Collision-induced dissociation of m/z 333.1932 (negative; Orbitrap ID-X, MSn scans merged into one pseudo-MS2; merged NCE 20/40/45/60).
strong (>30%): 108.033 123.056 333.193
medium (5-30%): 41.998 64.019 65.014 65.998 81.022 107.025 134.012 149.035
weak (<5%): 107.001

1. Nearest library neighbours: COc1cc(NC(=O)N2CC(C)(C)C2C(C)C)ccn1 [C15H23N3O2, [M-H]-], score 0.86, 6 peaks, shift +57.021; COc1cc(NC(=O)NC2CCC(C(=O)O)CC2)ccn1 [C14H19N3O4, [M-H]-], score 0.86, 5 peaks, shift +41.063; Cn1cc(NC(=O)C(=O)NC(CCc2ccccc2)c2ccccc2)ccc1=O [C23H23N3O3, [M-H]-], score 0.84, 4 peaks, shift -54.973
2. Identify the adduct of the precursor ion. [M-H]-
3. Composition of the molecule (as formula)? C17H26N4O3
4. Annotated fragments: 123.056 C6H7N2O-; 108.033 C5H4N2O-; 65.998 C3NO-
5. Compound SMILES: COc1cc(NC(=O)N2CCN(C3CCOCC3)CC2C)ccn1
